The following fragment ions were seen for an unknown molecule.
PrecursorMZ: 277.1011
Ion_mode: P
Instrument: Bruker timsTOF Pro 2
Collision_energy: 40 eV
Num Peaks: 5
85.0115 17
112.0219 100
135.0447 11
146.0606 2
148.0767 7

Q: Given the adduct [M+H]+, what is the neutral mass? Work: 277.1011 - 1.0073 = 276.0938 Da.
Tolerance 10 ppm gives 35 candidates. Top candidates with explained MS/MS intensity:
C7H16N8S2 -0.4 ppm, 100%
C14H16N2O2S +2.1 ppm, 100%
C9H17ClN6S +5.2 ppm, 100%
C11H14F2N2O4 +6.0 ppm, 100%
Candidates C14H16N2O2S and C7H16N8S2 explain the spectrum equally; C14H16N2O2S is correct (+2.1 ppm, RDBE 8).
MS2 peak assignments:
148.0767 C9H10NO+, loss of C5H7NOS
135.0447 C8H7O2+, loss of C6H10N2S
112.0219 C5H6NS+, loss of C9H11NO2
Here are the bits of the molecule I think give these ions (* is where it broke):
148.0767 *C(=O)c1ccccc1CN(*)C
135.0447 *Cc1ccccc1C(=O)O
112.0219 *Cc1scnc1C
We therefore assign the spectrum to Cc1ncsc1CN(C)Cc1ccccc1C(=O)O, a compound of formula C14H16N2O2S.
